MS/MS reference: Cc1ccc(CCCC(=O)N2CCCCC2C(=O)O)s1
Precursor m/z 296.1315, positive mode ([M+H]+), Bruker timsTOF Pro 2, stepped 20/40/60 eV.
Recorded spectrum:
low: m/z 296.1324, 134.0192, 105.0704, 97.0112, 77.0394
mid: m/z 149.0426, 139.0582, 125.0427, 84.0815
high: m/z 167.0531, 130.0868, 111.0267
CCS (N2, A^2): 164.6
